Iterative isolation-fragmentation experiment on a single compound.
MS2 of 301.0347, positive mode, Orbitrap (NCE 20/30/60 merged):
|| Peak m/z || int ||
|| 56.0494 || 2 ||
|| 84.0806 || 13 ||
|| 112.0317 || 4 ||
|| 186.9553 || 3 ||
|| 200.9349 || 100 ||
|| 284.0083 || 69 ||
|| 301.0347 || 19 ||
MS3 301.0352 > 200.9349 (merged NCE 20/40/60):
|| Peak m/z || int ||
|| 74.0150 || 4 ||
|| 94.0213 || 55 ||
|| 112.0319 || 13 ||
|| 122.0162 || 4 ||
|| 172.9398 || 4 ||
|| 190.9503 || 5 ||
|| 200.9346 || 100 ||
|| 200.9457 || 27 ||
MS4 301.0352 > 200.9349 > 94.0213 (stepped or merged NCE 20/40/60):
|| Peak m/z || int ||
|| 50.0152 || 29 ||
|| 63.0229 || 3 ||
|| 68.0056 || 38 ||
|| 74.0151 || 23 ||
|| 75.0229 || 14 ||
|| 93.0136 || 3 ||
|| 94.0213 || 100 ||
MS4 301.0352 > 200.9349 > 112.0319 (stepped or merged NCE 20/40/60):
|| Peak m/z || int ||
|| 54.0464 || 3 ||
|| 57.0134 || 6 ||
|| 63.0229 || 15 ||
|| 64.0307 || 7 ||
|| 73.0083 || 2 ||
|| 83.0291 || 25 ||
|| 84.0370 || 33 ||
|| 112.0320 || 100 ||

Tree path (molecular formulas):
C12H15BrFN2O+ -(C5H12N2)-> C7H3BrFO+ -(CBrO)-> C6H3F+
Identify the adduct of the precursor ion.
[M+H]+
Candidate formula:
C12H14BrFN2O
Inferred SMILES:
NCC1CCCN1C(=O)c1ccc(Br)cc1F
